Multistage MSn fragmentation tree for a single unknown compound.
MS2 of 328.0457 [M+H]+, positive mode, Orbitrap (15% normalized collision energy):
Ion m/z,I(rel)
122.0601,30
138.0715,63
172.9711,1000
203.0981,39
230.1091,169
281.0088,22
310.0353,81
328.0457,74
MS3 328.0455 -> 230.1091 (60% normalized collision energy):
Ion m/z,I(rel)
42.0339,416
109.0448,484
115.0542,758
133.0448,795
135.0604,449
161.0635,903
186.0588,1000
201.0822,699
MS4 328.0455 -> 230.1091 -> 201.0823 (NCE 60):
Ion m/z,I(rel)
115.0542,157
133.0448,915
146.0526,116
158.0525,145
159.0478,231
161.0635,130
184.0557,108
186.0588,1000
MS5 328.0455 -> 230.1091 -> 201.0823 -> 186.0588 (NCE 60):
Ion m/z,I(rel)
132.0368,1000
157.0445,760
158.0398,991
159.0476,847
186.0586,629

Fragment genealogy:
C13H16BrFN3O+ -(BrH3O)-> C13H13FN3+ -(CH3N)-> C12H10FN2+ -(CH3)-> C11H7FN2+
What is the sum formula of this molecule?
C13H15BrFN3O
Can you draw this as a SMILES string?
Cn1ncc(Br)c1CNCC(O)c1ccccc1F
